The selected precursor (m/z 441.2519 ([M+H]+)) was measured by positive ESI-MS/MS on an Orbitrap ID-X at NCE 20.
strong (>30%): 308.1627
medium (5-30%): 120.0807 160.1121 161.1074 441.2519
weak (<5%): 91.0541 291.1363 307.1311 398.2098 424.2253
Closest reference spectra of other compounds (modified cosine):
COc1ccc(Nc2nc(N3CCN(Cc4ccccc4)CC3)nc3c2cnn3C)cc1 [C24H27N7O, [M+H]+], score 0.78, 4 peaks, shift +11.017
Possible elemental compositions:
C16H37ClN8O2S (-0.6 ppm), C25H28N8 (+2.1 ppm), C21H33FN4O5 (+2.6 ppm); 46 CHNOPSFCl formulas within 5 ppm
Proposed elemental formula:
C25H28N8
What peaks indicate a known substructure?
91.0541 = benzyl/tropylium
Functional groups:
primary amine, tertiary amine, benzene ring, piperazine, pyrimidine
In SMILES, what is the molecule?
c1ccccc1CN1CCN(c2ncnc3c(NCc4cccc(CN)c4)ncnc23)CC1
